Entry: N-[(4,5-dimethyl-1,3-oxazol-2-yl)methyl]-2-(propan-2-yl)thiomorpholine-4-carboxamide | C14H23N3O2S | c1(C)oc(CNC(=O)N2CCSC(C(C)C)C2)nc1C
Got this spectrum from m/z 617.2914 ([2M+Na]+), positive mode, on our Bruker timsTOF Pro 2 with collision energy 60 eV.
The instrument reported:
intense (30-100%): 320.1405 | moderate (5-30%): 175.0480 | faint (0-5%): 80.0573 168.0818
